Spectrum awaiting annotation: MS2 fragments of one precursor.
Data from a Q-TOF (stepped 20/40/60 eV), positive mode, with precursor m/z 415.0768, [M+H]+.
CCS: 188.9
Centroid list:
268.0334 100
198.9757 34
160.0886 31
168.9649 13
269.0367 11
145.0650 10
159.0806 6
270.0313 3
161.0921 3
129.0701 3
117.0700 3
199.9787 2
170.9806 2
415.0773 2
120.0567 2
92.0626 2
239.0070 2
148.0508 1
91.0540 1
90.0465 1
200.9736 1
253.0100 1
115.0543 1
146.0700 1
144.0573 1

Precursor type [M+H]+; M(neutral) = 415.0768 - 1.0073 = 414.0695 Da.
Elemental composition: C19H19BrN4O2, +0.9 ppm, RDBE 12.
Consistent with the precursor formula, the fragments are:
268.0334 C12H15BrNO+, loss of C7H5N3O
198.9757 C8H8BrO+, loss of C11H12N4O
168.9649 C7H6Br+, loss of C12H14N4O2
159.0806 C11H11O+, loss of C8H9BrN4O
145.0650 C10H9O+, loss of C9H11BrN4O
Fragment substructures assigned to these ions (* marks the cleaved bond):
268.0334 *CN1CCCC1c1cc(Br)ccc1OC
198.9757 *C(*)c1cc(Br)ccc1OC
All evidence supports C19H19BrN4O2 with the connectivity N1(Cc2nc(-c3ccccn3)no2)CCCC1c1cc(Br)ccc1OC.
